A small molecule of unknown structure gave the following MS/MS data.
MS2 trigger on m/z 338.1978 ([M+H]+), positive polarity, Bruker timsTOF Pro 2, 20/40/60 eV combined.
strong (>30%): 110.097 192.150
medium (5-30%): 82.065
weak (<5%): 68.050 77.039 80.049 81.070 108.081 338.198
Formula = C19H23N5O
Smiles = Cc1cnn(CC2CCCN2C(C)c2nnc(-c3ccccc3)o2)c1
